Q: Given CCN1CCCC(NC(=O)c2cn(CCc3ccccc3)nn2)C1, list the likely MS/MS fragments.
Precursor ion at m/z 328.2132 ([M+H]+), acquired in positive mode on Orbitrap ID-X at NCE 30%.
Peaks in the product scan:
peaks = {84.0803: 5, 105.0694: 5, 112.1116: 100, 155.1173: 2, 166.1335: 2, 167.1287: 7, 189.1382: 7, 328.2127: 12}
